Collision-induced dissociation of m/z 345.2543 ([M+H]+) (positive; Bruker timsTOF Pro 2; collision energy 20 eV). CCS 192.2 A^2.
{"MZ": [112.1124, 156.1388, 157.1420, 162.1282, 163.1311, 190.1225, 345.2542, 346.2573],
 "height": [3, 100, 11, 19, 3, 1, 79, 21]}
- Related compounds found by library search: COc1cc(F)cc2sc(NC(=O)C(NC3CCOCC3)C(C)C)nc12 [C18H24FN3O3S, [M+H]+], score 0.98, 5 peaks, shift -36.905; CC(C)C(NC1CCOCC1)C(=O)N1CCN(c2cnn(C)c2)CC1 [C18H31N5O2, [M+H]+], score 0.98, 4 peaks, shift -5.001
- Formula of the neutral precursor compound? C21H32N2O2
- Identify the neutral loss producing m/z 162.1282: C10H17NO2
- Top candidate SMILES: CC(C)C(NC1CCOCC1)C(=O)N1CC(c2ccccc2)CC1C
